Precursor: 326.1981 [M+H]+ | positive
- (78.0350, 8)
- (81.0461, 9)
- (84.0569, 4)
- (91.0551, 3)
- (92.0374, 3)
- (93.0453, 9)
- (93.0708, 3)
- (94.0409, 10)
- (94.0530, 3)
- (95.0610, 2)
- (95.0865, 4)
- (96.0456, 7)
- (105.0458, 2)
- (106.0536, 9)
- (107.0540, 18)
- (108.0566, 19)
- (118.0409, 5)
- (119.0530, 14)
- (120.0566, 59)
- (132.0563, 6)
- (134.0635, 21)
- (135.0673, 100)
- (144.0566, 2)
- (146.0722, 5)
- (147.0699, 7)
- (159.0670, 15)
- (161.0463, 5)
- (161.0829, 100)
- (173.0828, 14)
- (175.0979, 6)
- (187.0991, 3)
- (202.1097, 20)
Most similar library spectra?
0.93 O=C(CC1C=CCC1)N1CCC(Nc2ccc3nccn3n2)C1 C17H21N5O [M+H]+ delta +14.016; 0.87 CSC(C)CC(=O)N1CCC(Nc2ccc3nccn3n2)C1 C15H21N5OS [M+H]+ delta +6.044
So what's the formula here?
C18H23N5O
What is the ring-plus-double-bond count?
10
Any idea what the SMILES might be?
C1CC1C(C(=O)N1CCC(Nc2ccc3nccn3n2)C1)C1CC1
What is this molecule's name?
2,2-dicyclopropyl-1-[3-({imidazo[1,2-b]pyridazin-6-yl}amino)pyrrolidin-1-yl]ethan-1-one
Instrument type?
Bruker timsTOF Pro 2
CE:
60 eV
Collision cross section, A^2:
184.8
